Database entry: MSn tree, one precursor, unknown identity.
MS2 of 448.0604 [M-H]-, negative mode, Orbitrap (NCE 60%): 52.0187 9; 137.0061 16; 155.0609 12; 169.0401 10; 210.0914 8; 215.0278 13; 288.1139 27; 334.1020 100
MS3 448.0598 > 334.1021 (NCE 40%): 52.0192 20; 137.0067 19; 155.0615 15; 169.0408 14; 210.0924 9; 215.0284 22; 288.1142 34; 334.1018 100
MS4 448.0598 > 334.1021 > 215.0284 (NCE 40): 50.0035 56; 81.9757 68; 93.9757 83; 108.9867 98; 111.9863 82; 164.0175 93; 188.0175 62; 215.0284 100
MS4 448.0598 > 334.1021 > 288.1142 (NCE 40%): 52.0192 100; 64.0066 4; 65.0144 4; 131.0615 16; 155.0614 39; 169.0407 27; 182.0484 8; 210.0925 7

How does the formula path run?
C20H16F2N3O3S2- -(CF2O2S)-> C19H16N3OS- -(CH2S)-> C18H14N3O-
1. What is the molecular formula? C20H17F2N3O3S2
2. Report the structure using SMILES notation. Cc1ccc(-n2nc3c(c2NC(=O)c2ccccc2S(=O)(=O)C(F)F)CSC3)cc1
